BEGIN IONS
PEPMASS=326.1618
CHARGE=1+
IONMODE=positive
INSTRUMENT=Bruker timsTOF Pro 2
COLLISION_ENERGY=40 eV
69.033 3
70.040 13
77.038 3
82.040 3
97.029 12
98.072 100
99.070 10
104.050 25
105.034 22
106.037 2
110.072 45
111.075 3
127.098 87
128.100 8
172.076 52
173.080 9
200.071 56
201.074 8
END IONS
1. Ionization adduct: [M+H]+
2. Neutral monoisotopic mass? 325.1539
3. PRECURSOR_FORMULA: C17H20N5O2+
4. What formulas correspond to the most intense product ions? 200.071 C12H10NO2+; 172.076 C11H10NO+; 127.098 C5H11N4+; 110.072 C5H8N3+; 98.072 C4H8N3+; 82.040 C3H4N3+; 77.038 C6H5+; 70.040 C2H4N3+
5. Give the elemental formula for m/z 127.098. C5H11N4+
6. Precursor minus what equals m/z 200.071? C5H10N4
7. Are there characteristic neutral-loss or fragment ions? 77.038 = phenyl
8. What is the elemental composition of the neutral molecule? C17H19N5O2
9. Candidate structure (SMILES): CCn1cnnc1CNC(=O)Cc1nc(-c2ccccc2)oc1C
10. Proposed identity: N-[(4-ethyl-4H-1,2,4-triazol-3-yl)methyl]-2-(5-methyl-2-phenyl-1,3-oxazol-4-yl)acetamide
